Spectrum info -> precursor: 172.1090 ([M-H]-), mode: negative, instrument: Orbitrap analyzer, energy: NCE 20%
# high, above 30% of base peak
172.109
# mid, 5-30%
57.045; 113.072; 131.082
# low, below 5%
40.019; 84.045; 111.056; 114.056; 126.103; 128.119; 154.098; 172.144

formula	C7H15N3O2
groups	carboxylic acid, primary amine
name	N5-(1-Iminoethyl)ornithine
smiles	CC(N)=NCCCC(N)C(=O)O
